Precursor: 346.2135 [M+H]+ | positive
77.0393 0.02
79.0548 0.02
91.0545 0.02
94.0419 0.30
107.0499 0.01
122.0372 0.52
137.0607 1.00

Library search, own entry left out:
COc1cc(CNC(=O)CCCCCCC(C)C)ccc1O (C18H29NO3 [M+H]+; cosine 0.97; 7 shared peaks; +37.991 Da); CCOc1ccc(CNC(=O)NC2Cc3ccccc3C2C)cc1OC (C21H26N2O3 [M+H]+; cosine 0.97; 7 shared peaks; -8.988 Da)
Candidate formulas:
C10H29FN7O3P (+2.5 ppm), C19H27N3O3 (+2.8 ppm), C17H26F3N3O (+9.9 ppm); 27 CHNOPSFCl formulas within 10 ppm
Provide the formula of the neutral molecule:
C19H27N3O3
What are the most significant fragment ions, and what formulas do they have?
137.0607 C8H9O2+, 94.0419 C4H4N3+
Molecular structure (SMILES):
COc1cc(CNc2nnc(CC3CCCC3)o2)ccc1OC(C)C
What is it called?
5-(cyclopentylmethyl)-N-{[3-methoxy-4-(propan-2-yloxy)phenyl]methyl}-1,3,4-oxadiazol-2-amine
Instrument:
Bruker timsTOF Pro 2
Energy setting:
60 eV
Collision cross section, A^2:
193.5
